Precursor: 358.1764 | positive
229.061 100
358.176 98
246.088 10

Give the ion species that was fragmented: [M+H]+. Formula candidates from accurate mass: C19H23N3O4 (+0.7 ppm), C13H25F2N3O6 (-5.7 ppm), C19H26ClF2NO (+5.7 ppm); 54 CHNOPSFCl formulas within 10 ppm. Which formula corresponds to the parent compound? C19H23N3O4. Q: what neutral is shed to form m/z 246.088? C7H12O. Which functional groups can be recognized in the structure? carboxylic acid, amide, benzene ring, pyrazole. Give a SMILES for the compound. Cc1c(C(=O)O)cnn1-c1ccc(C(=O)NC(C)C2CCOCC2)cc1. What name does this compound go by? 5-methyl-1-(4-{[1-(oxan-4-yl)ethyl]carbamoyl}phenyl)-1H-pyrazole-4-carboxylic acid. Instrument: Bruker timsTOF Pro 2. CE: 20 eV. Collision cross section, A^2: 201.9.
